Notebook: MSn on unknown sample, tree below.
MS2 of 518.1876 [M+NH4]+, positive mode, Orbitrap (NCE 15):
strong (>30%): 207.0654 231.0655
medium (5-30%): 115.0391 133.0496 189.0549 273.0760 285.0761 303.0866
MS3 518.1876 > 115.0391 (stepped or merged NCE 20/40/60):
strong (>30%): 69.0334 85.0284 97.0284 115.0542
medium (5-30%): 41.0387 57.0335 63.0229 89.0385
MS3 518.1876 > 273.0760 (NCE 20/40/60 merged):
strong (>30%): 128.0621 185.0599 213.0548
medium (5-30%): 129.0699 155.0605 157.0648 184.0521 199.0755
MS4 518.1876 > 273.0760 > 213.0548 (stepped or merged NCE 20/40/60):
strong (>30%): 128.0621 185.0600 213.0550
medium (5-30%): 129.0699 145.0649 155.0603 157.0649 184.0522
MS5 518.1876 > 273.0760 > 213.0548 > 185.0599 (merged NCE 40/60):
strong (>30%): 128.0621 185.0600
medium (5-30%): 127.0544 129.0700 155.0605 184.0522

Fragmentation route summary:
C22H32NO13+ -(C17H25NO10)-> C5H7O3+
C22H32NO13+ -(C7H19NO8)-> C15H13O5+ -(C2H4O2)-> C13H9O3+ -(CO)-> C12H9O2+
Formula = C22H28O13
Class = Organic oxygen compounds > Organooxygen compounds > Carbohydrates and carbohydrate conjugates
Smiles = O=C(O)CCc1cc2ccoc2cc1OC1OC(COC2OCC(O)(CO)C2O)C(O)C(O)C1O
